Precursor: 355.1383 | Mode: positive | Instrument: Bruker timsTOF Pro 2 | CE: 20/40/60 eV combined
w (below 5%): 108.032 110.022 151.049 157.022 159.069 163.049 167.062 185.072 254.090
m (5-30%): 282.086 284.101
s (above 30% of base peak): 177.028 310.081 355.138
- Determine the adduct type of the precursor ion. [M+H]+
- Assigned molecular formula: C16H17F3N4O2
- Any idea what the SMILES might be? CCNC(=O)c1ccc(C)c(NC(=O)c2cnn(CC(F)(F)F)c2)c1
